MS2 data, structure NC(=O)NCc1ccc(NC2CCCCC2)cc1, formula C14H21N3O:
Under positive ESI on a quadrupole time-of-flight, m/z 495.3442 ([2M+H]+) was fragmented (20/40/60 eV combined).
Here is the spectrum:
37.008 39
50.016 39
94.065 317
106.066 965
166.100 360
188.144 386
248.176 999
Ion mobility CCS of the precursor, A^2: 225.0
